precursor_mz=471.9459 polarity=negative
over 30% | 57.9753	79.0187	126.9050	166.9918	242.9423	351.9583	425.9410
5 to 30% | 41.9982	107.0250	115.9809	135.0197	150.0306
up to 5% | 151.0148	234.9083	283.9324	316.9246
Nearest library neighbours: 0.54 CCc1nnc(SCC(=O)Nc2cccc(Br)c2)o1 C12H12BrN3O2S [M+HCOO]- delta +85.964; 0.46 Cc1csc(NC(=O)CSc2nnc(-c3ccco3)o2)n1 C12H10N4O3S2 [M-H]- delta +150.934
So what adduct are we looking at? [M+HCOO]-
Elemental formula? C14H10IN3O3S
Which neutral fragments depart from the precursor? CH2O2 (formic acid from the adduct) to 425.9410
What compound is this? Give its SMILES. O=C(CSc1nnc(-c2ccco2)o1)Nc1ccc(I)cc1
MS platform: Orbitrap ID-X, MSn scans merged into one pseudo-MS2
Which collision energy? merged NCE 15/20/40/60
